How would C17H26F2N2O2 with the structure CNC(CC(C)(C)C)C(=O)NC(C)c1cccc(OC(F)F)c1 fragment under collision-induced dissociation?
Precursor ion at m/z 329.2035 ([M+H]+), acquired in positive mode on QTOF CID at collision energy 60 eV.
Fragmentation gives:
{171.063, 4},{131.049, 8},{121.065, 100},{114.128, 59},{103.055, 89},
{93.071, 21},{91.055, 19},{77.039, 46}
CCS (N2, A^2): 181.6
